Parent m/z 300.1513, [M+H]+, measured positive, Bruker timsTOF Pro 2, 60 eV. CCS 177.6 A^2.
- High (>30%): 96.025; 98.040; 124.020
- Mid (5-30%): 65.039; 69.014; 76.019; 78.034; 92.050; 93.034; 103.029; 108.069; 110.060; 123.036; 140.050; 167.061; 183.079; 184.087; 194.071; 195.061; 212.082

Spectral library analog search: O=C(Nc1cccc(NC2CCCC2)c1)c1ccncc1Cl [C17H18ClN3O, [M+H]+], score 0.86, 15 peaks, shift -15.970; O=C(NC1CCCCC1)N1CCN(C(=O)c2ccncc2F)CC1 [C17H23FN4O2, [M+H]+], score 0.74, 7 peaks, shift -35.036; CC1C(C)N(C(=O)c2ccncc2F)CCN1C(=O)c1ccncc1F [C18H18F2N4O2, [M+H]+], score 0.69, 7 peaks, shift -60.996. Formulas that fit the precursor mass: C17H18FN3O (+2.1 ppm), C10H26N3O3PS (+2.6 ppm), C9H22FN5O3S (+4.3 ppm), C13H27Cl2NO2 (+7.2 ppm); 25 CHNOPSFCl formulas within 10 ppm. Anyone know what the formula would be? C17H18FN3O. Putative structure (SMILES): O=C(Nc1cccc(NC2CCCC2)c1)c1ccncc1F.
